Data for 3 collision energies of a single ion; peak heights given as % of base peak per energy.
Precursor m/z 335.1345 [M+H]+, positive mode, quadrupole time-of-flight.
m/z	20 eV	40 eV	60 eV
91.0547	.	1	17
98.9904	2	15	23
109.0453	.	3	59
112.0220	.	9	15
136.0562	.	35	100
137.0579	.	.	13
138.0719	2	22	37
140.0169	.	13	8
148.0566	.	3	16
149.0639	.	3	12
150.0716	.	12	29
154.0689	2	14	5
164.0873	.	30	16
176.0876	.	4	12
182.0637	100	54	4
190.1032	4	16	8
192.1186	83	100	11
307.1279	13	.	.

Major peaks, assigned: 192.1186 C12H15FN+; 190.1032 C12H13FN+; 176.0876 C11H11FN+; 164.0873 C10H11FN+; 150.0716 C9H9FN+; 149.0639 C9H8FN+; 148.0566 C9H7FN+; 138.0719 C8H9FN+. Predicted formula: C16H19FN4OS. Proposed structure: Cc1ccc(F)c(N2CCCC(NC(=O)c3snnc3C)C2)c1.
